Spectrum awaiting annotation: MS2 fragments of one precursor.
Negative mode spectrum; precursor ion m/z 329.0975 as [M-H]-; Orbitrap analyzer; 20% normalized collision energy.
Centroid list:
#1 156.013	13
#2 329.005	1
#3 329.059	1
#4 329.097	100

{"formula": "C17H18N2O3S", "smiles": "c1cccc(N2CC(CNS(=O)(=O)c3ccccc3)CC2=O)c1"}
